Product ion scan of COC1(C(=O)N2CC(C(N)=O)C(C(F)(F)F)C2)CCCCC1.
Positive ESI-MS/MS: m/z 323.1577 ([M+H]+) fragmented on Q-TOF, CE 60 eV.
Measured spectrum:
strong (>30%): 81.070 79.055
medium (5-30%): 113.097 138.053 166.048 77.039 137.021
weak (<5%): 109.065 71.049 109.026 98.041
